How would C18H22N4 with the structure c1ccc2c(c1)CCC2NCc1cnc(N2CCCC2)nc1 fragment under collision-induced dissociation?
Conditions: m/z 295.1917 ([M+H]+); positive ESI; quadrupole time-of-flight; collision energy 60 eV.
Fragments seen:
BEGIN PEAKS
164.119	73
150.103	33
148.087	25
135.092	38
132.081	23
122.071	14
117.070	73
115.054	39
108.081	15
108.056	100
95.061	43
93.045	17
81.045	15
79.029	15
70.065	24
68.050	30
END PEAKS
Ion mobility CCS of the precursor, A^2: 168.6
